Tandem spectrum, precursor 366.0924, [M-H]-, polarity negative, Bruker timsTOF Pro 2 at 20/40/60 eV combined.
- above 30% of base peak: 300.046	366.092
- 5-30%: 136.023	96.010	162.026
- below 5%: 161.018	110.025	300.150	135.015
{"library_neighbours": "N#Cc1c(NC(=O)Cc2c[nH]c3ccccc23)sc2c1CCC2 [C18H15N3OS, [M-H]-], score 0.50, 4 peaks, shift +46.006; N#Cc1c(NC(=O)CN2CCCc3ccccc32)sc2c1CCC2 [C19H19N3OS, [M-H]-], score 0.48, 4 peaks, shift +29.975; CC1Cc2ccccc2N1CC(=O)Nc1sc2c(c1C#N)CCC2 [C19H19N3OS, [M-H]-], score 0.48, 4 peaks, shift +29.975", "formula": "C19H17N3O3S", "smiles": "N#Cc1c(NC(=O)CN2C(=O)C3C4C=CC(C4)C3C2=O)sc2c1CCC2"}
